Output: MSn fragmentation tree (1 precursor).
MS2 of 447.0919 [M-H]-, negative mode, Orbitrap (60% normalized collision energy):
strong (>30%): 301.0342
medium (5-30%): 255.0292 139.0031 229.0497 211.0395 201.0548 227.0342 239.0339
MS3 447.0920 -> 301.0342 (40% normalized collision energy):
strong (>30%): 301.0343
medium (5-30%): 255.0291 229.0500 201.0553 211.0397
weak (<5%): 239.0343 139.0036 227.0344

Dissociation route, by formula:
C21H19O11- -(C6H10O4)-> C15H9O7-
Question: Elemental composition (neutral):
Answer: C21H20O11
Question: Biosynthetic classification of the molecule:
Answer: Shikimates and Phenylpropanoids / Flavonoids
Question: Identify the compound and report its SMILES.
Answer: CC1OC(Oc2cc(O)c3c(=O)c(O)c(-c4ccc(O)cc4)oc3c2O)C(O)C(O)C1O
Question: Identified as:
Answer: Rhodionin
Question: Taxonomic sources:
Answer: Rhodiola rosea, Rhodiola crenulata, Rhodiola sachalinensis
